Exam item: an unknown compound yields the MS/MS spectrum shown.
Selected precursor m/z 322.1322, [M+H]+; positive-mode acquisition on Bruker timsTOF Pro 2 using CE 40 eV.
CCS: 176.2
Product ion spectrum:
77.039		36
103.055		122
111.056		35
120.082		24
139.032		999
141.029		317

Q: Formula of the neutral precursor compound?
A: C16H20ClN3O2
Q: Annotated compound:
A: (3S,4S)-N-[(3-chloro-5-methylphenyl)methyl]-4-[(1-methyl-1H-pyrazol-4-yl)oxy]oxolan-3-amine
Q: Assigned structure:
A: Clc1cc(C)cc(CNC2COCC2Oc2cnn(C)c2)c1
